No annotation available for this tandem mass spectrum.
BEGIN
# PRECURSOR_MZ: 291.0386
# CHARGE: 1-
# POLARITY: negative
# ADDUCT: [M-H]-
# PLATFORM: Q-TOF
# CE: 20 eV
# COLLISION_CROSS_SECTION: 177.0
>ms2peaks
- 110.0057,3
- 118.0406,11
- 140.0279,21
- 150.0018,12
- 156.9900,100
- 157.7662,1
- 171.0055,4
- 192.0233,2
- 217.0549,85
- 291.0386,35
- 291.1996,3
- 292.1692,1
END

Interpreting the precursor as [M-H]- gives M = 291.0386 + 1.0073, i.e. 292.0459 Da.
10 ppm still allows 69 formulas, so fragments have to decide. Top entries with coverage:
C9H13FN4O2S2 -1.8 ppm, 99%
C12H12N4OS2 +2.1 ppm, 99%
C10H17N2O2PS2 -3.5 ppm, 99%
Equal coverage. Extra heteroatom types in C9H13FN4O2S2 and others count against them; C12H12N4OS2 stands (+2.1 ppm, RDBE 9).
Observed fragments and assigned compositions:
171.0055 C6H7N2S2-, loss of C6H4N2O
156.9900 C5H5N2S2-, loss of C7H6N2O
150.0018 C7H4NOS-, loss of C5H7N3S
110.0057 C5H4NS-, loss of C7H7N3OS
Fragment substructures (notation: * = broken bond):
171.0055 *CSc1nnc(C2CC2)s1
156.9900 *Sc1nnc(C2CC2)s1
Annotation: O=C(CSc1nnc(C2CC2)s1)Nc1ccncc1, C12H12N4OS2
